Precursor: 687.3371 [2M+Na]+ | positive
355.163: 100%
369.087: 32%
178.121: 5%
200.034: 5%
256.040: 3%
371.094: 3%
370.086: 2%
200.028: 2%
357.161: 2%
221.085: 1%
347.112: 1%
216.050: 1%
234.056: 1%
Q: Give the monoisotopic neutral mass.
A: 332.1736
Q: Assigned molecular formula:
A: C18H24N2O4
Q: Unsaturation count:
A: 8
Q: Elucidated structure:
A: O=C(O)c1cccc(CNC(=O)N2CCC(OC3CCC3)CC2)c1
Q: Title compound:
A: 3-{[(4-cyclobutoxypiperidine-1-carbonyl)amino]methyl}benzoic acid
Q: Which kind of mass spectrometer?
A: Bruker timsTOF Pro 2
Q: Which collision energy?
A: 60 eV
Q: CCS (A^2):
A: 246.7
